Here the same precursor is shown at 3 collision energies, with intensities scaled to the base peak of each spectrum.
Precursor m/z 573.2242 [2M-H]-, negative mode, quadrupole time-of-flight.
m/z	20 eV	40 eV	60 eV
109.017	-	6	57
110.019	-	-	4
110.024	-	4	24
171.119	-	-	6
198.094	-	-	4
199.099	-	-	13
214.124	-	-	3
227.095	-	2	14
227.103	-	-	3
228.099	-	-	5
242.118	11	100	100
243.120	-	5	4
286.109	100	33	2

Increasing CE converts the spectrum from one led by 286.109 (C16H16NO4-) to one led by 242.118 (C15H16NO2-).
Question: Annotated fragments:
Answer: 286.109 C16H16NO4-, 242.118 C15H16NO2-, 109.017 C5H3NO2-
Question: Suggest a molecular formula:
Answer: C16H17NO4
Question: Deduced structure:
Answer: Cc1cccc(C(C)(C)NC(=O)c2cc(C(=O)O)co2)c1
